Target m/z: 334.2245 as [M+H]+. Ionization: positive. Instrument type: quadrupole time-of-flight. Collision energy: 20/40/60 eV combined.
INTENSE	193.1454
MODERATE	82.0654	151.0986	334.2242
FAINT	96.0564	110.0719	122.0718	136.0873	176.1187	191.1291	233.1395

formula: C17H27N5O2
groups: amide; piperidine
smiles: CC(C)(C)C(=O)NCC(=O)N1CCC(c2nncn2C2CC2)CC1
